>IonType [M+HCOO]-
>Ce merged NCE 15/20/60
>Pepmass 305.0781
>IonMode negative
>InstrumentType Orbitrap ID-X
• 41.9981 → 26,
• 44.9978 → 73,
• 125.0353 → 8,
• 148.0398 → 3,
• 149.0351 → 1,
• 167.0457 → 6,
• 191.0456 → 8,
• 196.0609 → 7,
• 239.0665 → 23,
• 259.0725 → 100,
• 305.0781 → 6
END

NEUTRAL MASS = 260.0808
FRAGMENTS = 259.0725 C10H12FN2O5-; 239.0665 C10H11N2O5-; 196.0609 C9H10NO4-; 191.0456 C9H7N2O3-; 167.0457 C7H7N2O3-; 125.0353 C5H5N2O2-; 41.9981 CNO-
NEUTRAL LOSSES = CH2O2 (formic acid from the adduct) to 259.0725
FORMULA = C10H13FN2O5
GROUPS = alcohol; pyrimidine
SMILES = Cc1cn(C2OC(CO)C(O)C2F)c(=O)[nH]c1=O
NAME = Clevudine
